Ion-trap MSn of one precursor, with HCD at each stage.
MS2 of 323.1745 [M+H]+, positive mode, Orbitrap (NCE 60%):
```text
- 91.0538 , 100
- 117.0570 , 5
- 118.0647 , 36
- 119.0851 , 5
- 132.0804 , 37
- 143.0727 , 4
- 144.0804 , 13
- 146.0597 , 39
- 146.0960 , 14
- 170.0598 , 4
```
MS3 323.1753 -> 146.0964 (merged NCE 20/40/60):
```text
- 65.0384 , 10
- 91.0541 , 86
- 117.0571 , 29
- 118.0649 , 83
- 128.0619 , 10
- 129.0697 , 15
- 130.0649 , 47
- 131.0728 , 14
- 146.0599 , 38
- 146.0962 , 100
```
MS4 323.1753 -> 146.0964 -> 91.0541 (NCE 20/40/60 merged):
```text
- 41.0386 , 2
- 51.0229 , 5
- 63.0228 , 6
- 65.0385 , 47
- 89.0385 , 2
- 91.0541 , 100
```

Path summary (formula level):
C20H23N2O2+ -(C10H11NO2)-> C10H12N+ -(C3H5N)-> C7H7+
Formula	C20H22N2O2
Smiles	CC(CNC(Cc1c[nH]c2ccccc12)C(=O)O)c1ccccc1
Name	N-(2-phenylpropyl)tryptophan
